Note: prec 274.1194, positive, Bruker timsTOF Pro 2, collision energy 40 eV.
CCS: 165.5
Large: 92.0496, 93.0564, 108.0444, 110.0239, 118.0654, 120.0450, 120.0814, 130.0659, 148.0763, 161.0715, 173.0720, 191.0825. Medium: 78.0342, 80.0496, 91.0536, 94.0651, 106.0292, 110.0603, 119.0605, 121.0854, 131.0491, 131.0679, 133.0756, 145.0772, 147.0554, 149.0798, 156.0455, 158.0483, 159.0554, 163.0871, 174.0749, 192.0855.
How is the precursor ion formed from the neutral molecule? [M+H]+
From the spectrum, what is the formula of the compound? C14H15N3O3
What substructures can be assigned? amide; pyridine
Translate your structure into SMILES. Cc1cc(C(=O)NC2CCOC2c2cccnc2)no1
